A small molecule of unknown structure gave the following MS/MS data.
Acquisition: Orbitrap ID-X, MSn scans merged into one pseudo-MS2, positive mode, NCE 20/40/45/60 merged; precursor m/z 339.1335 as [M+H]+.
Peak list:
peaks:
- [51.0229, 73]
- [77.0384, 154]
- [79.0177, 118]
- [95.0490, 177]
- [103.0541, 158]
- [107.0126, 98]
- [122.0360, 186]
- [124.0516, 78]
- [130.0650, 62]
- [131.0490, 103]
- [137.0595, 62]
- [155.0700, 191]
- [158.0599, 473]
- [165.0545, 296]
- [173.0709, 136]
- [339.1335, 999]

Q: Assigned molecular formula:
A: C19H18N2O4
Q: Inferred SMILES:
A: COc1cc(OC)cc(C(=O)NCc2ccc(-c3ccoc3)nc2)c1
